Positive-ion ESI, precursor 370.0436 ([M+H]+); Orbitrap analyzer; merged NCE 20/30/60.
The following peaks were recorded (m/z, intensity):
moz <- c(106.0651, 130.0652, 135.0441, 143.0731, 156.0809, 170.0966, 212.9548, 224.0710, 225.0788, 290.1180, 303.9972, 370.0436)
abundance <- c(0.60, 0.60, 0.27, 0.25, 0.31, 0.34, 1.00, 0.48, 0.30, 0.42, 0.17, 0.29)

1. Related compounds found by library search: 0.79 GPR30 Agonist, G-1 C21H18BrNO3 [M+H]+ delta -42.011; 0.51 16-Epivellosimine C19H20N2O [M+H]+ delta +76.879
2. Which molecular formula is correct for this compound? C19H16BrNO2
3. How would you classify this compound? Hydroquinolines
4. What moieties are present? aniline nitrogen; benzene ring; aryl bromide
5. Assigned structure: Brc1cc2c(cc1C1Nc3ccccc3C3C=CCC31)OCO2
